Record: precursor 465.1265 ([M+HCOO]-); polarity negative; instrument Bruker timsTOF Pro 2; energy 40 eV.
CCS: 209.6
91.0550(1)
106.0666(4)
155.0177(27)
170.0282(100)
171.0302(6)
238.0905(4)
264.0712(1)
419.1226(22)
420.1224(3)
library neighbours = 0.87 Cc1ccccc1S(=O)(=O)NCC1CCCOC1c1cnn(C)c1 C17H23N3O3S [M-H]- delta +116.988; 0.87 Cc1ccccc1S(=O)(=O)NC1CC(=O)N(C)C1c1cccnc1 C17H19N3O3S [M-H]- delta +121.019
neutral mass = 420.1274
formula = C21H25ClN2O3S
smiles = Cc1ccc(S(=O)(=O)N2CCC(C(=O)NC(C)c3ccc(Cl)cc3)CC2)cc1
